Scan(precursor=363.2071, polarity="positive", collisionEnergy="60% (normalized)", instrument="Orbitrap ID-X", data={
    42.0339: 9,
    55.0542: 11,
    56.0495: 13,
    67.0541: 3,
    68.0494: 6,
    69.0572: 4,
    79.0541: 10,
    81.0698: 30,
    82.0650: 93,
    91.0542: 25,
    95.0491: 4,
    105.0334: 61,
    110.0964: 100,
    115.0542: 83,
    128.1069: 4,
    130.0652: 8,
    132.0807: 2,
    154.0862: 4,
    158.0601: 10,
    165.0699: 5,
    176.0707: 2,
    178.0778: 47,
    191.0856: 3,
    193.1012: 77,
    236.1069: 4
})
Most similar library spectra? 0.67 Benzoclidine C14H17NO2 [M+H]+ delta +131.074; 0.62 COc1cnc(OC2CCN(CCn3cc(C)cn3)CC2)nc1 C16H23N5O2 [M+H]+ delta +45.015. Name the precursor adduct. [M+H]+. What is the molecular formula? C23H26N2O2. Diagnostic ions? 91.0542 = benzyl/tropylium. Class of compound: 1-phenyltetrahydroisoquinolines. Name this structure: Solifenacin. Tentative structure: O=C(OC1CN2CCC1CC2)N1CCc2ccccc2C1c1ccccc1.
